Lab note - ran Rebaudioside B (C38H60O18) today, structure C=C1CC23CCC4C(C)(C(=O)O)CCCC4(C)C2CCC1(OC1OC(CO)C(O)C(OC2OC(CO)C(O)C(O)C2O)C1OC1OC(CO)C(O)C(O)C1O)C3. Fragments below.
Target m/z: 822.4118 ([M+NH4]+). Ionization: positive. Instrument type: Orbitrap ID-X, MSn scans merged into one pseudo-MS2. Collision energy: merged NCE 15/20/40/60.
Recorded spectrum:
[325.1126   100 (C12H21O10+), 145.0493   56 (C6H9O4+), 85.0282   52 (C4H5O2+), 319.2266   41 (C20H31O3+), 163.0598   34 (C6H11O5+), 69.0333   13 (C4H5O+), 127.0387   12 (C6H7O3+), 97.0282   12 (C5H5O2+), 273.2214   8 (C19H29O+), 289.0923   6 (C12H17O8+), 57.0333   6 (C3H5O+), 301.2162   5 (C20H29O2+), 61.0282   5 (C2H5O2+), 109.0282   5 (C6H5O2+), 121.1009   5 (C9H13+), 109.1010   5 (C8H13+), 81.0333   4 (C5H5O+), 91.0388   4 (C3H7O3+), 95.0854   3 (C7H11+), 255.2104   3 (C19H27+)]
